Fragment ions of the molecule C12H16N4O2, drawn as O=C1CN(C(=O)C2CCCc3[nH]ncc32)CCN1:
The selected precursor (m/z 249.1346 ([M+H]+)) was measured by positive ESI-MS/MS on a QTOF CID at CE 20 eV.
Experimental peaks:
73.0767 23 C3H9N2+
121.0765 609 C7H9N2+
149.0719 50 C8H9N2O+
192.1136 376 C10H14N3O+
221.1404 124 C11H17N4O+
249.1353 999 C12H17N4O2+
Collision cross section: 162.2
